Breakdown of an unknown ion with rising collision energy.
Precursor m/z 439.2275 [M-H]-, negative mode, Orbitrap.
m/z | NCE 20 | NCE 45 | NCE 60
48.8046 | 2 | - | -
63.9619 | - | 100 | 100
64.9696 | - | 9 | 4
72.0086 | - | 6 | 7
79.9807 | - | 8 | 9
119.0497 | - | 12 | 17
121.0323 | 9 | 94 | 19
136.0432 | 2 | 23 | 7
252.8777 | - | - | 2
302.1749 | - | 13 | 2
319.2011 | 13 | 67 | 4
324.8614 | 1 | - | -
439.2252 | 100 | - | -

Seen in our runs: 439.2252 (C22H35N2O5S-) tops the low-energy scan, 63.9619 (O2S-) tops the high-energy scan.
For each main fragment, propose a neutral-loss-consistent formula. 319.2011 C18H27N2O3-; 302.1749 C18H24NO3-; 136.0432 C4H10NO2S-; 121.0323 C4H9O2S-; 119.0497 C8H7O-; 63.9619 O2S-
So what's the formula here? C22H36N2O5S
Predicted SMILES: C(C)CCS(=O)(=O)NC(Cc1ccc(OCCCCC2CCNCC2)cc1)C(=O)O
Proposed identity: tirofiban
